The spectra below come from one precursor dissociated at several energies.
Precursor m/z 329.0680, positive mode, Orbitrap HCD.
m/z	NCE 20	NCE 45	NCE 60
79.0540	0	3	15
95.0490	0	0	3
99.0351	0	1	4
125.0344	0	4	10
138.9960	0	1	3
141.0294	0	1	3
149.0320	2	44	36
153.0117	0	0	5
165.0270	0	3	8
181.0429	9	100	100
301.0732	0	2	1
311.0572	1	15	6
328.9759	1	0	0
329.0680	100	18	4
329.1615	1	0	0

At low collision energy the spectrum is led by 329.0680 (C13H12F3N4OS+); at high energy, 181.0429 (C8H9N2OS+) takes over.
How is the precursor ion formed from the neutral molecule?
[M+H]+
Assigned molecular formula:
C13H11F3N4OS
Identify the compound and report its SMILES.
s1c(NC(=O)c2nccc(C(F)(F)F)n2)nc2c1CCCC2
